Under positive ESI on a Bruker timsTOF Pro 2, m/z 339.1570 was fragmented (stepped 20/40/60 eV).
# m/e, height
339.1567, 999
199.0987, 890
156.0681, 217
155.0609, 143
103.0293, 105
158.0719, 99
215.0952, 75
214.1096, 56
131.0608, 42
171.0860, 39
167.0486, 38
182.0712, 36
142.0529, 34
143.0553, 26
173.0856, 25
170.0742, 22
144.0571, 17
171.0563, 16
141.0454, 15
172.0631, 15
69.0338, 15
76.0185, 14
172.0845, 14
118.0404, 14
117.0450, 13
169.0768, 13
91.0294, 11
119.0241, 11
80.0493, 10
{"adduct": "[M+H]+", "neutral_mass": "338.1491", "precursor_ion": "C17H19N6O2+", "fragments": "199.0987 C11H11N4+, 156.0681 C10H8N2+, 155.0609 C10H7N2+", "formula": "C17H18N6O2", "rdbe": "12", "smiles": "Cc1cc(C)n(-c2ccc(-c3noc(CNC(=O)C4CC4)n3)cn2)n1"}
